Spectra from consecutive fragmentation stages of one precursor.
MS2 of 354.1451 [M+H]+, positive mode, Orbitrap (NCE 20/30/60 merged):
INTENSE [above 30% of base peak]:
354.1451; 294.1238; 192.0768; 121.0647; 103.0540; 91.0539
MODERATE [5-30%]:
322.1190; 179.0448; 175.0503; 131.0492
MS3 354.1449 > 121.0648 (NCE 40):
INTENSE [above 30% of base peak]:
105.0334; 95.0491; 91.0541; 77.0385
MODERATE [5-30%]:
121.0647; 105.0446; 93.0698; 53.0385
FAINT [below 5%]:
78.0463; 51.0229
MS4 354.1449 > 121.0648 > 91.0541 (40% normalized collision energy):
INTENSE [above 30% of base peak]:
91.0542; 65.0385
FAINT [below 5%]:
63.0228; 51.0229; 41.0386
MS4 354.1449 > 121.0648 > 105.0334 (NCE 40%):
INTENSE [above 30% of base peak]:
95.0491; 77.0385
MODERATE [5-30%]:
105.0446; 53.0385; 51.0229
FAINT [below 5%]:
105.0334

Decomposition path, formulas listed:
C19H20N3O4+ -(C11H11N3O3)-> C8H9O+ -(CH2O)-> C7H7+
C19H20N3O4+ -(C11H11N3O3)-> C8H9O+ -(CH4)-> C7H5O+
formula: C19H19N3O4
smiles: N(C(=O)c1cc(C)nc2onc(C)c12)C(Cc1ccccc1)C(=O)OC
